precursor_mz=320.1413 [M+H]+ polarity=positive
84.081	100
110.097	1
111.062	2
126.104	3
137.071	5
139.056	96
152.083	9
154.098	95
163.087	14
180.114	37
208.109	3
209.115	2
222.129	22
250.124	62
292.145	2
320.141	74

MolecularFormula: C16H18FN3O3. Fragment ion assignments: 250.124 C14H17FNO2+; 222.129 C13H17FNO+; 139.056 C8H8FO+; 137.071 C7H9N2O+; 84.081 C5H10N+. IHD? 9. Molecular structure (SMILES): CC(Oc1cccc(F)c1)C(=O)N1CCCCC1c1ncon1. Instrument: Bruker timsTOF Pro 2. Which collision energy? 20 eV. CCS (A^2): 170.1.
